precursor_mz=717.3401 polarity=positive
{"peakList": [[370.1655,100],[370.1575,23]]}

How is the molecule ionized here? [2M+Na]+
Monoisotopic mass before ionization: 347.1746
Suggest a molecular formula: C20H21N5O
Instrument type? Bruker timsTOF Pro 2
Energy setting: 20/40/60 eV combined
Collision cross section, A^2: 284.3
